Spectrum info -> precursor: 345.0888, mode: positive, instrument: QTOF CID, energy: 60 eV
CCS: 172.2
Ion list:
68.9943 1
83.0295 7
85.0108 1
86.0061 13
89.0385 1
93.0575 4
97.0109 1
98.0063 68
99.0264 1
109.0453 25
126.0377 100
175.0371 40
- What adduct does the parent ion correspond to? [M+H]+
- Suggest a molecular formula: C15H15F3N2O2S
- In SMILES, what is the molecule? CCC(NC(=O)Cc1cccc(OC(F)(F)F)c1)c1nccs1
- Give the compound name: N-[1-(1,3-thiazol-2-yl)propyl]-2-[3-(trifluoromethoxy)phenyl]acetamide
